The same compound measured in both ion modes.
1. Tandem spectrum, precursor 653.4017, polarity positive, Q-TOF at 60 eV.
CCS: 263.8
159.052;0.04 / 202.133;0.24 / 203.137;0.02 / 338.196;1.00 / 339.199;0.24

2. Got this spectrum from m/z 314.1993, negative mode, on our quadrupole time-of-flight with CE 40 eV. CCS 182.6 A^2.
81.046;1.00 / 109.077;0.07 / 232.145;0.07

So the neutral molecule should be 315.2062 from 653.4017 as [2M+Na]+, 315.2066 from 314.1993 as [M-H]-.
Formula: C17H25N5O
Fragments: from the [M-H]- precursor, 232.145 C13H18N3O-, 109.077 C6H9N2-, 81.046 C4H5N2-
Smiles: CCCc1cc(C(=O)N2CCCCC2Cn2cc(C)cn2)[nH]n1
